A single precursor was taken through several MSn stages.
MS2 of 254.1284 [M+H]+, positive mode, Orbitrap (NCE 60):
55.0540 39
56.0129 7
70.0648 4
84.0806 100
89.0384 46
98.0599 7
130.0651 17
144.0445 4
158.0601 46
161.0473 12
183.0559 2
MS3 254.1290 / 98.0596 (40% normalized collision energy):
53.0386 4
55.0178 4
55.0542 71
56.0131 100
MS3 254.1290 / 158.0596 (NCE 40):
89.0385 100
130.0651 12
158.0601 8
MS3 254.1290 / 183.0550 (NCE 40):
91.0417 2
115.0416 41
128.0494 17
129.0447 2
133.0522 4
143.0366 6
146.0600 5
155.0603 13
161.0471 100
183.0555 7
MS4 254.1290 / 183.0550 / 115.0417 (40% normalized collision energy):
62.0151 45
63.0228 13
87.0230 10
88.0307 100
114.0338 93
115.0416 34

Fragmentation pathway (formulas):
C15H16N3O+, minus C10H8N2 gives C5H8NO+
C15H16N3O+, minus C5H8N2 gives C10H8NO+
C15H16N3O+, minus C4H9N gives C11H7N2O+, minus C3H2NO gives C8H5N+
FORMULA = C15H15N3O
SMILES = N#CCn1c(C(=O)N2CCCC2)cc2ccccc21
